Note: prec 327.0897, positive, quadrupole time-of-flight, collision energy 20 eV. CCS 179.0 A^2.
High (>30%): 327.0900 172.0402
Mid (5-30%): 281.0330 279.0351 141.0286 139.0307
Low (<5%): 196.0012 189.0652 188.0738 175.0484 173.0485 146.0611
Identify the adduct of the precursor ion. [M+H]+
Anyone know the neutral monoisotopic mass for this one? 326.0822
Elemental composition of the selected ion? C18H16ClN2O2+
Annotate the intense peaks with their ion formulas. 172.0402 C10H6NO2+, 139.0307 C8H8Cl+
Which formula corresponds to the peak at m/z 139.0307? C8H8Cl+
What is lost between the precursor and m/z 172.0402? C8H10ClN
Suggest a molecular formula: C18H15ClN2O2
Ring/double-bond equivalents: 12
Which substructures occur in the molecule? amide, benzene ring, aryl chloride
Which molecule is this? N-[2-(4-chlorophenyl)ethyl]-4-(1,3-oxazol-5-yl)benzamide
Top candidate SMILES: c1(-c2cnco2)ccc(C(=O)NCCc2ccc(Cl)cc2)cc1
